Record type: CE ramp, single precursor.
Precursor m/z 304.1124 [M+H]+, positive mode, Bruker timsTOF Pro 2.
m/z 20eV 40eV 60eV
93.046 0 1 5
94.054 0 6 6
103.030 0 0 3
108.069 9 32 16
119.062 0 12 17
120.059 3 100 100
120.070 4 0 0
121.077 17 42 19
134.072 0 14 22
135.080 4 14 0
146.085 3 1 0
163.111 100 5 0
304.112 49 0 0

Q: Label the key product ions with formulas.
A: 134.072 C7H8N3+; 121.077 C7H9N2+; 119.062 C7H7N2+; 108.069 C6H8N2+
Q: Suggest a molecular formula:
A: C15H17N3O2S
Q: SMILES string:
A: O=S(=O)(Nc1cccnc1N1CCCC1)c1ccccc1
